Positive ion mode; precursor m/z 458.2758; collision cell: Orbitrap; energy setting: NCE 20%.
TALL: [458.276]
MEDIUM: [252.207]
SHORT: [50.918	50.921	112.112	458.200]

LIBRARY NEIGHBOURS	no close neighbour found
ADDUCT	[M+H]+
FORMULA	C24H35N5O4
PRECURSOR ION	C24H36N5O4+
SMILES	CCN1CCCC1CNC(=O)C1CCN(Cc2nc(-c3ccc(OC)c(OC)c3)no2)CC1
